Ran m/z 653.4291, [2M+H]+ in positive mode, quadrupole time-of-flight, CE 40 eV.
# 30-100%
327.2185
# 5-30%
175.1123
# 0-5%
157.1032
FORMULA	C19H26N4O
FRAGMENTS	327.2185 C19H27N4O+; 175.1123 C12H15O+
SMILES	CCC(C)(C)c1ccccc1C(=O)NC(C)c1nnc2n1CCC2
